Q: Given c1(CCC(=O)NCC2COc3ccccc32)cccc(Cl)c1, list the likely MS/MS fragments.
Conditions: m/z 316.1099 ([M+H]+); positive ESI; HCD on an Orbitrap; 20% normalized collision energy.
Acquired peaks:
{"peakList": {"150.091": [1.00, "C9H12NO+"], "133.065": [0.95, "C9H9O+"], "316.110": [0.53, "C18H19ClNO2+"], "167.026": [0.16, "C9H8ClO+"], "139.031": [0.15, "C8H8Cl+"], "184.053": [0.08, "C9H11ClNO+"], "56.049": [0.04, "C3H6N+"], "107.049": [0.03, "C7H7O+"]}}
